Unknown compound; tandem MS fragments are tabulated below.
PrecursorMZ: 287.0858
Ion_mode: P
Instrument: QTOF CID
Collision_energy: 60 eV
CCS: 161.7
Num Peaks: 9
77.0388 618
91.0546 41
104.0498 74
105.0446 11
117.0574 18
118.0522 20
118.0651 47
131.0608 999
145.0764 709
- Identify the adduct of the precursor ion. [M+H]+
- Proposed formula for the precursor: C15H15N2O2S+
- Best-fit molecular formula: C15H14N2O2S
- how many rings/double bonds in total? 10
- Annotated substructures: benzene ring, imidazole
- Compound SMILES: Cc1cc2ncn(S(=O)(=O)c3ccccc3)c2cc1C
